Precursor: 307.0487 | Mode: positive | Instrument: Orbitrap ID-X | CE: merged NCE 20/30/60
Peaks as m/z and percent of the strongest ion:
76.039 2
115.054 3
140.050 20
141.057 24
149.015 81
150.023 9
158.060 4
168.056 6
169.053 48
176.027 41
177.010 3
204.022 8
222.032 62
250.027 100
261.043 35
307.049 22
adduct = [M+H]+
fragments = 261.043 C13H10ClN2O2+, 176.027 C10H7ClN+, 141.057 C10H7N+
formula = C14H11ClN2O4
class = Organic acids and derivatives > Carboxylic acids and derivatives > Amino acids, peptides, and analogues
groups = carboxylic acid, amide, benzene ring, pyridine, aryl chloride
smiles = O=C(O)CNC(=O)c1ncc(-c2cccc(Cl)c2)cc1O
name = Vadadustat
